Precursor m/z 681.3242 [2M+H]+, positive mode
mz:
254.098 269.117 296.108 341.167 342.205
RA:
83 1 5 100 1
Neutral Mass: 340.1587
Formula: C20H21FN2O2
Rdbe: 11
Smiles: COc1ccc(-c2[nH]c3ccc(F)cc3c2CCC(=O)N(C)C)cc1
Instrument: Bruker timsTOF Pro 2
Collision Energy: 40 eV
Ccs: 246.2
